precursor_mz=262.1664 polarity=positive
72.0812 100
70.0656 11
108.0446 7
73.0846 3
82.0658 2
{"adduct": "[M+H]+", "formula": "C13H19N5O", "name": "N-{1-[2-(dimethylamino)ethyl]-1H-pyrazol-4-yl}-1-methyl-1H-pyrrole-2-carboxamide", "smiles": "CN(C)CCn1cc(NC(=O)c2cccn2C)cn1", "instrument": "Bruker timsTOF Pro 2", "collision_energy": "40 eV", "ccs": "170.1"}
